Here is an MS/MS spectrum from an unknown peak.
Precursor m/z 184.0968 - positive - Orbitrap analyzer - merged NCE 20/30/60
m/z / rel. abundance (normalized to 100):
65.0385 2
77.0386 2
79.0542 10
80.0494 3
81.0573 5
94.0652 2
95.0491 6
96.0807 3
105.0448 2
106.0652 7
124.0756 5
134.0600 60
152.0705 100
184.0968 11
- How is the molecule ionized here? [M+H]+
- Anyone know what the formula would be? C9H13NO3
- Proposed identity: Ginkgotoxin
- Structure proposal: COCc1c(CO)cnc(C)c1O
- Name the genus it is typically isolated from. Ginkgo
